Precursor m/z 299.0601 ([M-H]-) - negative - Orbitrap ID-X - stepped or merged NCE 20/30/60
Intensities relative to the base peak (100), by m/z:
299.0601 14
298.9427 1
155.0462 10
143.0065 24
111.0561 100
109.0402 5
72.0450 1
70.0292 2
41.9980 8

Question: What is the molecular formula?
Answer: C13H14ClFN2O3
Question: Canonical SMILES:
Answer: O=C(O)CC1C(=O)NCCN1Cc1ccc(F)cc1Cl
